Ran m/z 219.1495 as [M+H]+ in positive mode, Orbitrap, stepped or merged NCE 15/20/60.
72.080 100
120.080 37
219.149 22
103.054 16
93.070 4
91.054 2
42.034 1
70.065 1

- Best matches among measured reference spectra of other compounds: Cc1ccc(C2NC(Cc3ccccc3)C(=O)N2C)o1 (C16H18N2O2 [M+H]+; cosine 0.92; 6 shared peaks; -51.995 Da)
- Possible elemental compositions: C13H18N2O (+1.4 ppm), C10H19FN2O2 (-3.8 ppm)
- What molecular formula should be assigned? C13H18N2O
- Are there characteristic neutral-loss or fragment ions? 120.080 = phenylalanine immonium
- Contained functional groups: lactam, secondary amine, benzene ring
- Common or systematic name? (5R)-(+)-2,2,3-Trimethyl-5-benzyl-4-imidazolidinone
- Compound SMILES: CN1C(=O)C(Cc2ccccc2)NC1(C)C
